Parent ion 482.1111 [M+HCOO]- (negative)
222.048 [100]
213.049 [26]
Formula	C22H17F2N5OS
Smiles	c1cc(-c2csc(C(C)C(O)(Cn3cncn3)c3cc(F)ccc3F)n2)ccc1C#N
Name	Isavuconazole
Instrument	Orbitrap ID-X
Collision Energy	NCE 15
